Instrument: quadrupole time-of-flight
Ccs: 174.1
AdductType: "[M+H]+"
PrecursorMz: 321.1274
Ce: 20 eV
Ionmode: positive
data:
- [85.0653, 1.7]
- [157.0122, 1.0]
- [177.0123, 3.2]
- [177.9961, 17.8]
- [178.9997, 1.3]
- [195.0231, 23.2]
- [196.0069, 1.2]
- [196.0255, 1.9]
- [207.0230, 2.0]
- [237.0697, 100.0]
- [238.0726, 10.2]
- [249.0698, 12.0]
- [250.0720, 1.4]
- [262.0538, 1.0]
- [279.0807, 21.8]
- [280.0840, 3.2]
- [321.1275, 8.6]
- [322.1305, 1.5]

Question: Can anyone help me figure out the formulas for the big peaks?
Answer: 279.0807 C13H15N2O3S+, 237.0697 C11H13N2O2S+, 177.9961 C8H4NO2S+
Question: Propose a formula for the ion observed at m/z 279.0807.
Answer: C13H15N2O3S+
Question: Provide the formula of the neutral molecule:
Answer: C16H20N2O3S
Question: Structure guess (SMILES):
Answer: CC(C)N(C(=O)c1csc(-c2ccoc2)n1)C1CCOCC1
Question: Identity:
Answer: 2-(furan-3-yl)-N-(oxan-4-yl)-N-(propan-2-yl)-1,3-thiazole-4-carboxamide
